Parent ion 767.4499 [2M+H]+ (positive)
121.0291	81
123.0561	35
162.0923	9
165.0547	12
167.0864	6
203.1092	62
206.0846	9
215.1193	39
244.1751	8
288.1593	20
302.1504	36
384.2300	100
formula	C22H29N3O3
rdbe	10
smiles	CCn1cc(C2CN(C(=O)c3ccc(OC4CCCCC4)cc3)CCO2)cn1
instrument	Bruker timsTOF Pro 2
collision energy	60 eV
ccs	290.8
